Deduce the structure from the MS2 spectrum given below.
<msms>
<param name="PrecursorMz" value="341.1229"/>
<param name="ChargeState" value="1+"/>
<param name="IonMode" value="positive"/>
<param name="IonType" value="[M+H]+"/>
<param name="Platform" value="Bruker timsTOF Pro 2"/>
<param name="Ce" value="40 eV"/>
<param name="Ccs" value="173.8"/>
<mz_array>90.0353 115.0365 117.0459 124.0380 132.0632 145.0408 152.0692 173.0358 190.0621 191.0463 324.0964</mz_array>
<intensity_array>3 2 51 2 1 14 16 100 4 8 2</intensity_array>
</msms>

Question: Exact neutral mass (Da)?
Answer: 340.1147
Question: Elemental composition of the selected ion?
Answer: C15H16F3N4O2+
Question: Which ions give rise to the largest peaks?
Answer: 190.0621 C9H8N3O2+; 173.0358 C9H5N2O2+; 152.0692 C6H9F3N+
Question: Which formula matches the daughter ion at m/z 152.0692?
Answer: C6H9F3N+
Question: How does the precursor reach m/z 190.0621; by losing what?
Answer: C6H8F3N
Question: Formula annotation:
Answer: C15H15F3N4O2
Question: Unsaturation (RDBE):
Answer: 9
Question: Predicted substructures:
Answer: amide, primary amine, pyridine, piperidine, trifluoromethyl
Question: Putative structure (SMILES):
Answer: NC1CCC(C(F)(F)F)N(C(=O)c2coc(-c3cccnc3)n2)C1
